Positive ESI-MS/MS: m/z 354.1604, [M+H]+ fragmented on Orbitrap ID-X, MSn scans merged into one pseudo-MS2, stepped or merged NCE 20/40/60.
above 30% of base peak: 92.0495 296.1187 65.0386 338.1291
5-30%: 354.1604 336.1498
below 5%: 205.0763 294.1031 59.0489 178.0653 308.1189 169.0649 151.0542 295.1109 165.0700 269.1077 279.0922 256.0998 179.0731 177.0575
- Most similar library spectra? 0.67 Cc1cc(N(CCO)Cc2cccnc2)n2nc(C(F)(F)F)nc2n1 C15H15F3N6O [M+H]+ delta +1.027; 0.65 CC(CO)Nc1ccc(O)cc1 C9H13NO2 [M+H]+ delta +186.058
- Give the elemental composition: C23H19N3O
- What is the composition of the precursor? C23H20N3O+
- Assigned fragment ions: 338.1291 C22H16N3O+; 336.1498 C23H18N3+; 296.1187 C20H14N3+
- Present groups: alcohol, nitrile, benzene ring, imidazole
- Proposed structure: CC(C)(O)c1ccc2c(c1)ncn2-c1cccc(-c2ccccc2C#N)c1
